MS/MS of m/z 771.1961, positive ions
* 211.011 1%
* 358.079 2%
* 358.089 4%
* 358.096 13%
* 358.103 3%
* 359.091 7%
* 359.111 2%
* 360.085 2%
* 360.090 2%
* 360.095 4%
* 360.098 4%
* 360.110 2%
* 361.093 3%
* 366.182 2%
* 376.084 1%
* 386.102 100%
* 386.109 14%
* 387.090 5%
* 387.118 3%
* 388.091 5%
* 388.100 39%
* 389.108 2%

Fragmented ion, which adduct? [2M+H]+. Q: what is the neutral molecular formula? C18H16ClN5O3. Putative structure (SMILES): Cc1c(NC(=O)c2cc(Cl)c3c(c2)OCCCO3)cccc1-n1cnnn1. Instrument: Bruker timsTOF Pro 2. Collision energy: 20 eV. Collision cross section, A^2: 281.2.
